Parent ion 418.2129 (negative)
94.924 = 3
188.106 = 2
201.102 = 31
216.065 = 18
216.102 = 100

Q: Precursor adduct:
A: [M-H]-
Q: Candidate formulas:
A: C20H29F4N3O2 (+1.4 ppm), C25H29N3O3 (-1.7 ppm), C12H34ClN9O3S (+1.9 ppm), C19H34ClF4NO2 (-3.0 ppm), C12H28F3N9O4 (-3.5 ppm); 40 CHNOPSFCl formulas within 5 ppm
Q: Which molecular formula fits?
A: C25H29N3O3
Q: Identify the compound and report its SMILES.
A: CC(C)c1ccc(NC(=O)C2CC(=O)N(c3cccc(NC(=O)C4CCC4)c3)C2)cc1
Q: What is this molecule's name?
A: 1-(3-CYCLOBUTANEAMIDOPHENYL)-5-OXO-N-[4-(PROPAN-2-YL)PHENYL]PYRROLIDINE-3-CARBOXAMIDE
Q: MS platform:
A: Orbitrap ID-X
Q: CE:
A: NCE 30
